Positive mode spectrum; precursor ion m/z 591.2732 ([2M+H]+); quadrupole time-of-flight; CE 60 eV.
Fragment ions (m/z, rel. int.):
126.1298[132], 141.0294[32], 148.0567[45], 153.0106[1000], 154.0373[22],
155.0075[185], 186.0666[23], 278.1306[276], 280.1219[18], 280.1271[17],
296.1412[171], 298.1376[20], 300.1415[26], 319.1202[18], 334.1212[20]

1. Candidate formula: C16H22ClNO2
2. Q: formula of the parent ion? C32H45Cl2N2O4+
3. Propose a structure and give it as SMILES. Cc1cc(C(=O)N2CCC(O)CC(C)(C)C2)ccc1Cl
